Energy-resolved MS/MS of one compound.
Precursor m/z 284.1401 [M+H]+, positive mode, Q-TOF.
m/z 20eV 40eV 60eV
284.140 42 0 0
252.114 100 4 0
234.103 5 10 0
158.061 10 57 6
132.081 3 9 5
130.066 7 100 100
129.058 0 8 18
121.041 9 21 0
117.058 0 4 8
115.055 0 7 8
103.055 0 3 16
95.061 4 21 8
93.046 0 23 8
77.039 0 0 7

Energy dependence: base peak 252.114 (C15H14N3O+) at low CE -> 130.066 (C9H8N+) at high CE.
Question: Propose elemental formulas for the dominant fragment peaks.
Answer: 252.114 C15H14N3O+; 234.103 C15H12N3+; 158.061 C10H8NO+; 130.066 C9H8N+; 129.058 C9H7N+; 121.041 C6H5N2O+; 103.055 C8H7+; 95.061 C5H7N2+
Question: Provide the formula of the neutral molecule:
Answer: C16H17N3O2
Question: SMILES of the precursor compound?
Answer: COC1Cc2ccccc2N(C(=O)c2ccc(C)nn2)C1
